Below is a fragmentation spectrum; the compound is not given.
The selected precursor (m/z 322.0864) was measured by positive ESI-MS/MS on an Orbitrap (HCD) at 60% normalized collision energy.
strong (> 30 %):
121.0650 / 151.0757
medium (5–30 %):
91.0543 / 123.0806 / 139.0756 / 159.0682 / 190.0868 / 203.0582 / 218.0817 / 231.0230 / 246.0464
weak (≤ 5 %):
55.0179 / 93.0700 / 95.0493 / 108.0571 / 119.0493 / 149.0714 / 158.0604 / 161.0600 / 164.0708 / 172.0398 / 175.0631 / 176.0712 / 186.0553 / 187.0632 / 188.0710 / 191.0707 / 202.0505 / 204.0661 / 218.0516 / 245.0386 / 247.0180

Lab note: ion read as [M+H]+, so M = 322.0864 - 1.0073 = 321.0791 Da.
5 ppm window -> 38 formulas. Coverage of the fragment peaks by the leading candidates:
C22H11NO2 +0.5 ppm, 93%
C14H12F5NO2 +0.9 ppm, 92%
C12H9F2N7O2 +1.7 ppm, 94%
C9H10F3N7O3 -1.9 ppm, 89%
C14H15N3O4S +2.5 ppm, 100%
Going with C14H15N3O4S here - most fragments fit it, +2.5 ppm off, RDBE 9.
Going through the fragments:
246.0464 C12H10N2O2S+, loss of C2H6NO2
245.0386 C12H9N2O2S+, loss of C2H7NO2
231.0230 C11H7N2O2S+, loss of C3H9NO2
139.0756 C8H11O2+, loss of C6H5N3O2S
121.0650 C8H9O+, loss of C6H7N3O3S
95.0493 C6H7O+, loss of C8H9N3O3S
91.0543 C7H7+, loss of C7H9N3O4S
Fragment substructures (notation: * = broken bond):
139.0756 *c1cc(OC)ccc1OC
All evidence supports C14H15N3O4S with the connectivity COc1ccc(OC)cc1-c1cc(=O)[nH]c(=S)n1CC(N)=O.
